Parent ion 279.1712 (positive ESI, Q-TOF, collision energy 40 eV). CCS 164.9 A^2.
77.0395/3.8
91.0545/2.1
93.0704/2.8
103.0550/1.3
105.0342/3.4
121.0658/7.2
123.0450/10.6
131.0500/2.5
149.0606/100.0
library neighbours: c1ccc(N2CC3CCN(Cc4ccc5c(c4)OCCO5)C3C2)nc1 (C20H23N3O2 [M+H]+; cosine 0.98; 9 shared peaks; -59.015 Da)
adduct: [M+H]+
formula: C15H22N2O3
diagnostic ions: 91.0545 = benzyl/tropylium; 77.0395 = phenyl
rdbe: 6
groups: secondary amine; tertiary amine; benzene ring; morpholine
smiles: CN1CCOC(CNCc2ccc3c(c2)OCCO3)C1
